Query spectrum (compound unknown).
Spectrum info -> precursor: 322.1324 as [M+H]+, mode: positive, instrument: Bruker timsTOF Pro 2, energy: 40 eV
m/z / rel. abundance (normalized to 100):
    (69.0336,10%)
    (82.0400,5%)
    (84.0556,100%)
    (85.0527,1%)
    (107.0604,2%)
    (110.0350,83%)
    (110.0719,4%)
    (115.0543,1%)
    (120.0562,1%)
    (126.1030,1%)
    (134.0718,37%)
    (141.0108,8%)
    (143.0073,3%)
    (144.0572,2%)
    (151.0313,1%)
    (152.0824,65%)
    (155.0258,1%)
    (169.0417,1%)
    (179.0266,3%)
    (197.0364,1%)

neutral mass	321.1244
formula	C16H20ClN3O2
rdbe	8
smiles	CC(C)n1nccc1NC(=O)CCCOc1ccc(Cl)cc1
